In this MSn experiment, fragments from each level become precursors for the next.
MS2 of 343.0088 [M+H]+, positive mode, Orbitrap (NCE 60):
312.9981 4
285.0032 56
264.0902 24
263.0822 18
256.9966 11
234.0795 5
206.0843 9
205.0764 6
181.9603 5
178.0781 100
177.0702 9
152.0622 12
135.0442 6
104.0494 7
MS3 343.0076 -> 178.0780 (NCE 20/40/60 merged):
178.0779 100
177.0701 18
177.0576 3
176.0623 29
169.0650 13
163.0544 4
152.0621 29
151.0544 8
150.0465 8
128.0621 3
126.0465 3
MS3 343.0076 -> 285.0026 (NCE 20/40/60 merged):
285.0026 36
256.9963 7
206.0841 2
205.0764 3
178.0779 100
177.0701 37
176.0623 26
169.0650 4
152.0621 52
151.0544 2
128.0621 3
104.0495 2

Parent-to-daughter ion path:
C16H12BrN2O2+ -(C2H2O2)-> C14H10BrN2+
{"formula": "C16H11BrN2O2", "class": "Pyrazoles", "smiles": "Brc1cccc(-c2cc(-c3ccc4c(c3)OCO4)[nH]n2)c1"}
